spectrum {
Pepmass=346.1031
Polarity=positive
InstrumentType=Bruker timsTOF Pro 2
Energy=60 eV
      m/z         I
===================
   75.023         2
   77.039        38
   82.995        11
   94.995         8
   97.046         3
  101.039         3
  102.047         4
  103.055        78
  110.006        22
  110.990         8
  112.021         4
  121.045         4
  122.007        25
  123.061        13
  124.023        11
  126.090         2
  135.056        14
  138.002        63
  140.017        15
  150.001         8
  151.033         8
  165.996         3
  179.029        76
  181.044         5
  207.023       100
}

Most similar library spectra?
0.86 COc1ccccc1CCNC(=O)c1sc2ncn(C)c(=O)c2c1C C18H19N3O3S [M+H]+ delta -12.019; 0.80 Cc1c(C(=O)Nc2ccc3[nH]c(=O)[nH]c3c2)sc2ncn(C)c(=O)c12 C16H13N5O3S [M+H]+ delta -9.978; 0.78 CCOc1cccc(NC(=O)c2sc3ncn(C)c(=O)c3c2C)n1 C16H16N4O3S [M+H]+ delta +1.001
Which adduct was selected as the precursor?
[M+H]+
Which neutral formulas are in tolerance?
C12H19F3NO5P (+1.5 ppm), C14H15ClF3N5 (-2.9 ppm), C17H16FN3O2S (+3.2 ppm), C16H18ClF2NO3 (+4.3 ppm), C12H25ClNO4PS (+8.1 ppm); 83 CHNOPSFCl formulas within 10 ppm
Formula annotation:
C17H16FN3O2S
What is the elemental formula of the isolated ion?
C17H17FN3O2S+
Substructures:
amide, benzene ring, thiophene, pyrimidine, aryl fluoride
Which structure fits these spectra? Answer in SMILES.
Cc1c(C(=O)NCCc2cccc(F)c2)sc2ncn(C)c(=O)c12
